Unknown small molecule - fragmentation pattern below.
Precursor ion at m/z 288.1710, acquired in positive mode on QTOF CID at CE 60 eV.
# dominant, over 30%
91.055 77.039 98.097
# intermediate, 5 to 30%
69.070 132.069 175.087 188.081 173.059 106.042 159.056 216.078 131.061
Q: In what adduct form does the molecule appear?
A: [M+H]+
Q: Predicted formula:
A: C16H21N3O2
Q: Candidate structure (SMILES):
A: CCC1CCN1Cc1nc(-c2ccc(C)c(OC)c2)no1
